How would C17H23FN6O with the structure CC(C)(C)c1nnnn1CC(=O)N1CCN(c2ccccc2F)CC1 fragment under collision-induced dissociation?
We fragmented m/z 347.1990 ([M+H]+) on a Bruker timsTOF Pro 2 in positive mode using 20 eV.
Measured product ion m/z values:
(178.0907, 5)[C10H11FN2+] (179.0987, 27)[C10H12FN2+] (205.1144, 81)[C12H14FN2+] (207.0937, 11)[C11H12FN2O+] (236.1200, 7)
(263.1311, 7) (319.1940, 100) (347.1998, 6)[C17H24FN6O+]
